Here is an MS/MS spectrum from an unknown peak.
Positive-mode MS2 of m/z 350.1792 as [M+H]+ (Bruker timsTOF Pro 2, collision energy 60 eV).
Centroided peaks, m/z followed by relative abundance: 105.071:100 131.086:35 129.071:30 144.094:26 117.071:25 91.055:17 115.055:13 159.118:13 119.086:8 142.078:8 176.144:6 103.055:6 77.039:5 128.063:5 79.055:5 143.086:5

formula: C19H27NO3S
smiles: Cc1ccccc1C1CCN(C(=O)CC2(CS(C)(=O)=O)CC2)CC1
